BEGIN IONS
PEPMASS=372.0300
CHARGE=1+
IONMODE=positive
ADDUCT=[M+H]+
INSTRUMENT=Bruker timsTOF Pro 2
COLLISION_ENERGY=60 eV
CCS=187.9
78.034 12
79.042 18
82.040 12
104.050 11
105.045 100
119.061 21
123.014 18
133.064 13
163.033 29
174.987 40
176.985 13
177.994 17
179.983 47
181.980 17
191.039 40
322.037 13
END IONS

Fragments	191.039 C8H7N4S+, 179.983 C6H2ClF3N+, 177.994 C6H3F3NS+
Formula	C14H9ClF3N5S
Smiles	Cn1c(Sc2ncc(C(F)(F)F)cc2Cl)nnc1-c1ccncc1
